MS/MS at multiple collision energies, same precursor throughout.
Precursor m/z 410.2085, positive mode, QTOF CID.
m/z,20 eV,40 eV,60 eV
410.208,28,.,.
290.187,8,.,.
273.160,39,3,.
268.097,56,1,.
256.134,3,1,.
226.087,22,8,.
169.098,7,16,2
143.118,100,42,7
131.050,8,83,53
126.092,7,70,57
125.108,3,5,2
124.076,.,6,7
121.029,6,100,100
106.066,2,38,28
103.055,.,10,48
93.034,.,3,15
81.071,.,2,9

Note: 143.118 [C7H15N2O+] is the top peak at low CE, replaced by 121.029 [C7H5O2+] once the energy is high.
{"adduct": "[M+H]+", "formula": "C23H27N3O4", "smiles": "NC(=O)CC1CCCN(C(=O)CC(NC(=O)c2ccc(O)cc2)c2ccccc2)C1"}
